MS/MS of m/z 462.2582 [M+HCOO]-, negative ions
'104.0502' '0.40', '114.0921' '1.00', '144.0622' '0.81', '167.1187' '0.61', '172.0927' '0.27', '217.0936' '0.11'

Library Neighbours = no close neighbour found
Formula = C21H34F3N3O2
Precursor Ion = C22H35F3N3O4-
Smiles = C12(C(F)(F)F)CCC(NC(=O)NC3CCN(C(=O)C(CC)CC)CC3)(CC1)CC2
Instrument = Bruker timsTOF Pro 2
Collision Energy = 60 eV
Ccs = 216.0
